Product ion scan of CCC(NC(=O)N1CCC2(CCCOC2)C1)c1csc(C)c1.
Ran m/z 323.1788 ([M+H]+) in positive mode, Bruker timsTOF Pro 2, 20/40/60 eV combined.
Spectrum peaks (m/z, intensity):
mass/charge,I(rel) [%],annotation
77.0387,4,C6H5+
79.0545,5,C6H7+
91.0547,4,C7H7+
97.0110,7,C5H5S+
105.0703,7,C8H9+
111.0268,100,C6H7S+
138.0919,7,C8H12NO+
139.0582,98,C8H11S+
142.1232,16,C8H16NO+
168.1024,38,C9H14NO2+
185.1289,44,C9H17N2O2+
225.1605,13,C12H21N2O2+
323.1792,36,C17H27N2O2S+
